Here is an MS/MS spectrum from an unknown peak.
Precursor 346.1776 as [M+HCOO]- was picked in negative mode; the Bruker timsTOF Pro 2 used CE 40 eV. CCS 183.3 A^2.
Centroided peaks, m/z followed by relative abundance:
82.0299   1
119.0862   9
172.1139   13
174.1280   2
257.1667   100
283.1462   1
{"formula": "C17H23N3O2", "smiles": "CC1(C)CCC(NC(=O)C2(NC(N)=O)CC2)c2ccccc21"}
